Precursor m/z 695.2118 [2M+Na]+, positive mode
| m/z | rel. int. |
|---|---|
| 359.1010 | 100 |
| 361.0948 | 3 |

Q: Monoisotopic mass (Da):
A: 336.1119
Q: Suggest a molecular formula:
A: C14H19F3N2O2S
Q: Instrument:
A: Bruker timsTOF Pro 2
Q: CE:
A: 20 eV
Q: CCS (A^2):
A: 245.4
